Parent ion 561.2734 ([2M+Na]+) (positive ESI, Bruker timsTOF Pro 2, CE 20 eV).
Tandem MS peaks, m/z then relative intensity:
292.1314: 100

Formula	C17H19NO2
Fragments	292.1314 C17H19NNaO2+
Rdbe	9
